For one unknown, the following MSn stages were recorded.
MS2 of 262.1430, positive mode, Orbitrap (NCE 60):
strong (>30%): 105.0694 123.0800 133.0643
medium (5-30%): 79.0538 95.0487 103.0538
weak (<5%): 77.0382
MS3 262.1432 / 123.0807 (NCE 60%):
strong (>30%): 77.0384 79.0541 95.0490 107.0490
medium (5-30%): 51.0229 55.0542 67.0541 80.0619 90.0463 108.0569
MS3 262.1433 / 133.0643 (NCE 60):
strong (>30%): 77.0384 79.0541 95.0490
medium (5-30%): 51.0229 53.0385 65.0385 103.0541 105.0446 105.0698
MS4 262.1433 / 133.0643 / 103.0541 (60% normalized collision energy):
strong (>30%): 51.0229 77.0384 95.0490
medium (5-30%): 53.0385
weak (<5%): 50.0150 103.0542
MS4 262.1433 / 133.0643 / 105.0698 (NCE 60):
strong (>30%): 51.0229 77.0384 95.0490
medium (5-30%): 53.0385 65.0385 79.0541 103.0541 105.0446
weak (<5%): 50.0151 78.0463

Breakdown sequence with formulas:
C15H20NO3+, minus C6H11NO2 gives C9H9O+, minus CH2O gives C8H7+
C15H20NO3+, minus C6H11NO2 gives C9H9O+, minus CO gives C8H9+
{"adduct": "[M+H]+", "formula": "C15H19NO3", "smiles": "Cc1cc(C)cc(C(=O)N2CCCC(C(=O)O)C2)c1", "name": "1-(3,5-dimethylbenzoyl)piperidine-3-carboxylic acid"}
